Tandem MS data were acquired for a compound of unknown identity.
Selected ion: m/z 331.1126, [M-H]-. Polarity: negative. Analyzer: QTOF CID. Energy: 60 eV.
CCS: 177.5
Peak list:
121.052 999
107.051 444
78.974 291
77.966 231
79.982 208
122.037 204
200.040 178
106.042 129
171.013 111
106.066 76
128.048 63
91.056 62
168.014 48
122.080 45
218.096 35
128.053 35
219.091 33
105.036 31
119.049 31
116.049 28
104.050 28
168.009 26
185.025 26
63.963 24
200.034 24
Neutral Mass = 332.1195
Precursor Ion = C17H19N2O3S-
Fragments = 200.040 C8H10NO3S-, 107.051 C7H7O-, 79.982 H2NO2S-, 78.974 HNO2S-, 77.966 NO2S-
Formula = C17H20N2O3S
Rdbe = 9
Groups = methoxy; primary amine; sulfonamide; benzene ring
Smiles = COc1ccc(C)cc1S(=O)(=O)NC1Cc2ccccc2C1N
